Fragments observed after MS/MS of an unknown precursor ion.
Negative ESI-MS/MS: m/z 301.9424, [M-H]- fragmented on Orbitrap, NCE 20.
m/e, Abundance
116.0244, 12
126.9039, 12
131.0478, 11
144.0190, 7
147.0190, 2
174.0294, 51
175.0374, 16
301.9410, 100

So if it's [M-H]-, the molecule itself is 301.9424 + 1.0073 = 302.9497 Da.
Allowing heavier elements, C8H6IN3O2 fits at -2.6 ppm (RDBE 7).
Breaking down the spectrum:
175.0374 C8H5N3O2-, loss of an iodine radical (I)
174.0294 C8H4N3O2-, loss of hydrogen iodide (HI)
144.0190 C7H2N3O-, loss of CH3IO
131.0478 C7H5N3-, loss of CIO2
126.9039 I-, loss of C8H5N3O2; iodide
116.0244 C6H2N3-, loss of C2H3IO2
The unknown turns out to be METHYL 3-IODO-1H-PYRAZOLO[3,4-B]PYRIDINE-5-CARBOXYLATE; its formula is C8H6IN3O2 and its SMILES is COC(=O)c1cnc2n[nH]c(I)c2c1.
